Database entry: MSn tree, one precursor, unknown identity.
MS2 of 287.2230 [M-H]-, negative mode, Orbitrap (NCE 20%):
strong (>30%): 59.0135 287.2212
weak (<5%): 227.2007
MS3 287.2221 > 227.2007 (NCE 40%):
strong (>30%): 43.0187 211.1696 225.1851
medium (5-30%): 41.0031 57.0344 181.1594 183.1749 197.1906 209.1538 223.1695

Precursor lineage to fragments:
C16H31O4- -(C2H4O2)-> C14H27O2-
Question: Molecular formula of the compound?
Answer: C16H32O4
Question: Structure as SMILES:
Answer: CC(O)CCCCCCCCCCCC(O)CC(=O)O
Question: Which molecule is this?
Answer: 3,15-dihydroxyhexadecanoic acid
